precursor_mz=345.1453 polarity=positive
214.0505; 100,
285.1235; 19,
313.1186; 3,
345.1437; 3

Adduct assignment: [M+H]+
Neutral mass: 344.1372
Candidate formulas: C21H19F3O (-2.3 ppm), C18H20N2O5 (+2.3 ppm), C11H18ClFN10 (-2.4 ppm), C18H21ClN4O (-6.9 ppm); 69 CHNOPSFCl formulas within 10 ppm
Which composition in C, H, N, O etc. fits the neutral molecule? C18H20N2O5
Annotation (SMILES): C(=O)(Nc1cccc(C(=O)NC(C)(CC)C(=O)OC)c1)c1ccco1
Instrument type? Bruker timsTOF Pro 2
Which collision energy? 20 eV
Collision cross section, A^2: 183.2
